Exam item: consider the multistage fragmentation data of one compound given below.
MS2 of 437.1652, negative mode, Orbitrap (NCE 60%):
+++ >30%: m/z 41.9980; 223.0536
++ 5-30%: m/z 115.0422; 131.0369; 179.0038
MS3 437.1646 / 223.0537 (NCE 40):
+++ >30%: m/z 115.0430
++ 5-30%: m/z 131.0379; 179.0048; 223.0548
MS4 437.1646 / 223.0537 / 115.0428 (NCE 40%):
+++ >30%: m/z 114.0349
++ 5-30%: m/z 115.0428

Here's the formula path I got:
C23H25N4O3S-, minus C13H14N2O gives C10H11N2O2S-, minus C2H6NO2S gives C8H5N-
1. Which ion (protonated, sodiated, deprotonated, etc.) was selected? [M-H]-
2. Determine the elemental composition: C23H26N4O3S
3. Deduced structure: CCn1c(C(=O)NCCc2c[nH]c3ccccc23)cc2cc(S(=O)(=O)N(C)C)ccc21
4. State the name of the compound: 5-(DIMETHYLSULFAMOYL)-1-ETHYL-N-[2-(1H-INDOL-3-YL)ETHYL]-1H-INDOLE-2-CARBOXAMIDE
